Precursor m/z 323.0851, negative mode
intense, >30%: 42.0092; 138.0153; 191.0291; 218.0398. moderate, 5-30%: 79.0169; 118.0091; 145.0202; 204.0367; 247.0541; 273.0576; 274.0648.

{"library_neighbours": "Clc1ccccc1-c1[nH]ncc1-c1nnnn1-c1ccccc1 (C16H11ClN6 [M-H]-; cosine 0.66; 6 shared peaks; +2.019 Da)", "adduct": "[M-H]-", "formula": "C16H10F2N6", "smiles": "n1nnc(-c2cn[nH]c2-c2cc(F)cc(F)c2)n1-c1ccccc1", "instrument": "Orbitrap ID-X", "collision_energy": "NCE 60"}
